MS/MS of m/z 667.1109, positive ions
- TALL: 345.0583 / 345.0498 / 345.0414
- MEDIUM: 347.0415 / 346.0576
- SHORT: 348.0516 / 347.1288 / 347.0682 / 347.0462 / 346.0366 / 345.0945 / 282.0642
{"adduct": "[2M+Na]+", "formula": "C12H13F3N2O3S", "precursor_ion": "C24H26F6N4NaO6S2+", "instrument": "Bruker timsTOF Pro 2", "collision_energy": "60 eV", "ccs": "230.5"}
